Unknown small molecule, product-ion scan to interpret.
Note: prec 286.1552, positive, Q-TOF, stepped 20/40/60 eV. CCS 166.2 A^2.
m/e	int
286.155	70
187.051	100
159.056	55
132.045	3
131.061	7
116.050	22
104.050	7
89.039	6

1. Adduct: [M+H]+
2. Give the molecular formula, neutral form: C16H19N3O2
3. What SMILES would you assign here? O=C(c1cccc(-n2cc[nH]c2=O)c1)N1CCCCCC1
4. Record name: 1-[3-(azepane-1-carbonyl)phenyl]-2,3-dihydro-1H-imidazol-2-one
